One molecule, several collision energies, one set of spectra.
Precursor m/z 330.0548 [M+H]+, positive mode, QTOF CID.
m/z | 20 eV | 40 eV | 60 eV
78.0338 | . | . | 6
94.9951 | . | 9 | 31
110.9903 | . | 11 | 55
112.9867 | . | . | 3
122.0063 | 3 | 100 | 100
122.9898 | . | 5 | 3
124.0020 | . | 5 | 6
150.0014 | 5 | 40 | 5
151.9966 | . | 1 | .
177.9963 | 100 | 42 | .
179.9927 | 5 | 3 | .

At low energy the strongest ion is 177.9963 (C8H4NO2S+), but at high energy 122.0063 (C6H4NS+) outgrows it.
Formula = C15H11N3O4S
Smiles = Cc1ccc([N+](=O)[O-])cc1NC(=O)c1ncoc1-c1cccs1
